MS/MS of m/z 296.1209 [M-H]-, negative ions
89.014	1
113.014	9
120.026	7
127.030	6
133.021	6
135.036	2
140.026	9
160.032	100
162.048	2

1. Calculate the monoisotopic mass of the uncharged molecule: 297.1277
2. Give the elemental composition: C17H16FN3O
3. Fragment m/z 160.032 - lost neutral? C9H12O
4. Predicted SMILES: COCc1cccc(CNc2ncnc3ccc(F)cc23)c1
5. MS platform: Bruker timsTOF Pro 2
6. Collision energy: 60 eV
7. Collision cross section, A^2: 172.7
